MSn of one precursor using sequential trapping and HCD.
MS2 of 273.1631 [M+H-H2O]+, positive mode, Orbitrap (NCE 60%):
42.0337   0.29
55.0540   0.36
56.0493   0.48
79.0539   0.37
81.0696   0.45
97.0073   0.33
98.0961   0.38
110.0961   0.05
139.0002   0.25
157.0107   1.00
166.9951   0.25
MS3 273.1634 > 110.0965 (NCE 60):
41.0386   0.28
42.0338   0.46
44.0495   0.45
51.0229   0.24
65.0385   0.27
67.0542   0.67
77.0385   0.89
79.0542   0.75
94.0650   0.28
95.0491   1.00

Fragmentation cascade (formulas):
C13H25N2O2S+ -(C6H13NO2S)-> C7H12N+
formula	C13H26N2O3S
smiles	C1(C)CCN(S(=O)(=O)N(C)CC2(O)CCCC2)CC1
